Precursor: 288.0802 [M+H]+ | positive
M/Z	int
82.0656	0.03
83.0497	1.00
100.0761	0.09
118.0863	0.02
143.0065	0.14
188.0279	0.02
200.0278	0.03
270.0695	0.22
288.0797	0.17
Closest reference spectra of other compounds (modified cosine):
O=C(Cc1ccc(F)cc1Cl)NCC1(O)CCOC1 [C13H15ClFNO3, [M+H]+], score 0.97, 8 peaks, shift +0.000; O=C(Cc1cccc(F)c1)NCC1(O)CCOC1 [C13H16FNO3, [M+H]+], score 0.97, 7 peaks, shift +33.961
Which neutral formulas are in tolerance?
C13H15ClFNO3 (+1.7 ppm), C9H16F2NO5P (-1.7 ppm), C22H9N (-2.0 ppm), C8H16Cl2FN5O (+4.6 ppm), C16H11F2NO2 (-10.0 ppm); 40 CHNOPSFCl formulas within 10 ppm
Proposed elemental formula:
C13H15ClFNO3
Precursor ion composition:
C13H16ClFNO3+
Sum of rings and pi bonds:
6
Which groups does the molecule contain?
amide; alcohol; benzene ring; aryl fluoride; aryl chloride
In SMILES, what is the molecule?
O=C(Cc1c(F)cccc1Cl)NCC1(O)CCOC1
Instrument:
Bruker timsTOF Pro 2
Which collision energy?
20 eV
CCS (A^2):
160.2
